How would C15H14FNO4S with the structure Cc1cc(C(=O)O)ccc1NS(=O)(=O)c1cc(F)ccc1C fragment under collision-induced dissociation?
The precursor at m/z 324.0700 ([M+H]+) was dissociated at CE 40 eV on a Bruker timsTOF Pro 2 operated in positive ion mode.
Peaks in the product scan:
+++, 30-100%: 150.055 [C8H8NO2+] 106.065 [C7H8N+] 136.039 [C7H6NO2+] 108.044 [C6H6NO+]
++, 5-30%: 122.060 [C7H8NO+] 104.050 134.061 181.098 105.059 80.049 77.038 [C6H5+]
CCS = 176.9
